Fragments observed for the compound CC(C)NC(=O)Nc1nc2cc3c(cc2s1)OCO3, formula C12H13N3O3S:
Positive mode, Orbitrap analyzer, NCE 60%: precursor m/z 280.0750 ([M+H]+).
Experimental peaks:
165.0114 100
137.0164 90
195.0219 69
138.0004 9
110.0055 7
153.0000 5
168.0111 4
